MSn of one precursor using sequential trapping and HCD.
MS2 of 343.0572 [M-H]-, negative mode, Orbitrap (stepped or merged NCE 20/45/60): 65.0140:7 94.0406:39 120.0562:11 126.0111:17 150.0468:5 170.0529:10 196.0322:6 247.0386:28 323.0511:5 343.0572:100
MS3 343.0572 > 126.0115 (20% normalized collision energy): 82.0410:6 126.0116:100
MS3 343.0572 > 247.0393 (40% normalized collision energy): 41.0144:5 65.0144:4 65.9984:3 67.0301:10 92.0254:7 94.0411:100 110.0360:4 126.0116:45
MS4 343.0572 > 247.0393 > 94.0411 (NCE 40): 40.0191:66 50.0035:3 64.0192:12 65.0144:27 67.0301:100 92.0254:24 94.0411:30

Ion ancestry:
C14H11ClF3N4O- -(C8H6F3N3O)-> C6H5ClN-
C14H11ClF3N4O- -(C3H3F3)-> C11H8ClN4O- -(C7H4ClNO)-> C4H4N3-
Formula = C14H12ClF3N4O
Smiles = O=C(Nc1ccc(Cl)cc1)c1cnn2c1NCCC2C(F)(F)F
